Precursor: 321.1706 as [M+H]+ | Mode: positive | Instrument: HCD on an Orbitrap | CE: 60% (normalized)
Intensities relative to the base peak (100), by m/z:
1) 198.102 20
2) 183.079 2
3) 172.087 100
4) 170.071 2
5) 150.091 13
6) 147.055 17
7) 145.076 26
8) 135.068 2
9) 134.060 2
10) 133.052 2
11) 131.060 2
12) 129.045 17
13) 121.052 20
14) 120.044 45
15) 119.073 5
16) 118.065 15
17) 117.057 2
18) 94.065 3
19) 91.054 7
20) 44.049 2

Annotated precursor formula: C19H21N4O+. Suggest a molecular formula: C19H20N4O. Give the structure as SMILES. COc1ccccc1N1CCN(c2cnc3ccccc3n2)CC1.
